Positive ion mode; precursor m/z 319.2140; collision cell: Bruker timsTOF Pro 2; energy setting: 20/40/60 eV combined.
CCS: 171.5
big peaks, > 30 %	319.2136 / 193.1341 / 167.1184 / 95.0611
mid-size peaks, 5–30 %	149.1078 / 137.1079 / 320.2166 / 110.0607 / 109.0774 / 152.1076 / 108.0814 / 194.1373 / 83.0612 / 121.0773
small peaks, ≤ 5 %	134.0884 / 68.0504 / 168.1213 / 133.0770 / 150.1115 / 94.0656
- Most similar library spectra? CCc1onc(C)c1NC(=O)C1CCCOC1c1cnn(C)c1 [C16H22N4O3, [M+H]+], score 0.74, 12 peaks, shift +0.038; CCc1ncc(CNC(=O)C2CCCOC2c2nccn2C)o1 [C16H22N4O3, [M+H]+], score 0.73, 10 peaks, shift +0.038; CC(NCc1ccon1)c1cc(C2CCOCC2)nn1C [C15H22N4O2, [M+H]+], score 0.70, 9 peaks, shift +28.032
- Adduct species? [M+H]+
- Mass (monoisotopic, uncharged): 318.2056
- Formula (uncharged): C17H26N4O2
- Report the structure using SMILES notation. Cc1noc(C)c1CNC(C)c1cc(C2CCOCC2)nn1C
